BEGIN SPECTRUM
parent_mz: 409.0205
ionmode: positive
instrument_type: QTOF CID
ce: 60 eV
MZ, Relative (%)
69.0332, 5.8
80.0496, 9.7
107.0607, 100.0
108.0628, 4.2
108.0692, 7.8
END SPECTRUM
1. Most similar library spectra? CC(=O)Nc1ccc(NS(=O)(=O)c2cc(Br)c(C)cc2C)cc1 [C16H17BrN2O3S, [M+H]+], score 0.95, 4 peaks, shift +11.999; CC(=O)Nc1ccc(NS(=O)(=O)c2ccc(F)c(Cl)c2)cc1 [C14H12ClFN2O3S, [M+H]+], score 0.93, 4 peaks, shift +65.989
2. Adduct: [M+H]+
3. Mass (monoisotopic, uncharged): 408.0143
4. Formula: C17H17BrN2O3S
5. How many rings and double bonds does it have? 10
6. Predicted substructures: amide; aniline nitrogen; sulfonamide; benzene ring; aryl bromide
7. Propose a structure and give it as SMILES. c1(NS(=O)(=O)c2cc(Br)ccc2C)ccc(NC(=O)C2CC2)cc1
